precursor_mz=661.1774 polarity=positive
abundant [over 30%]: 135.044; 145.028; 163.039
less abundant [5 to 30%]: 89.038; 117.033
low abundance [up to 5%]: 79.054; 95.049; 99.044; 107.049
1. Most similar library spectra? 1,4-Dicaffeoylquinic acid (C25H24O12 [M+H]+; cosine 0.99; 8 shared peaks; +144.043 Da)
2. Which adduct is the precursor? [M+H]+
3. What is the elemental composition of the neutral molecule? C31H32O16
4. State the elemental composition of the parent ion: C31H33O16+
5. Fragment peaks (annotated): 163.039 C9H7O3+; 145.028 C9H5O2+; 135.044 C8H7O2+; 117.033 C8H5O+; 89.038 C7H5+
6. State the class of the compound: Pentacarboxylic acids and derivatives
7. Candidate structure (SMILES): CC(O)(CC(=O)O)CC(=O)OC1C(OC(=O)C=Cc2ccc(O)c(O)c2)CC(O)(C(=O)O)CC1OC(=O)C=Cc1ccc(O)c(O)c1
8. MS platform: Orbitrap ID-X
9. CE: NCE 60
